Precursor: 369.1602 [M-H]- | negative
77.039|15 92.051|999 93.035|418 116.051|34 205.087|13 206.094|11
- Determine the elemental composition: C24H22N2O2
- Assign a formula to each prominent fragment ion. 116.051 C8H6N-, 93.035 C6H5O-
- What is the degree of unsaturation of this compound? 15
- Candidate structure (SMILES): O=C(COc1ccccc1)NCC(c1ccccc1)c1c[nH]c2ccccc12
- Which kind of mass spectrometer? Bruker timsTOF Pro 2
- Energy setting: 60 eV
- Collision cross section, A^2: 190.0
